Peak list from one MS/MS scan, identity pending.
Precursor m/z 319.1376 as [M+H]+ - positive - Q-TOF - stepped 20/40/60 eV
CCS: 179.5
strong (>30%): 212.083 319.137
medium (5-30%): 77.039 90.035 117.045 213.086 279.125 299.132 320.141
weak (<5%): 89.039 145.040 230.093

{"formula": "C16H16F2N4O", "smiles": "O=C(NC1(C(F)F)CC1)c1nc(C2CC2)n(-c2ccccc2)n1", "name": "5-cyclopropyl-N-[1-(difluoromethyl)cyclopropyl]-1-phenyl-1H-1,2,4-triazole-3-carboxamide"}
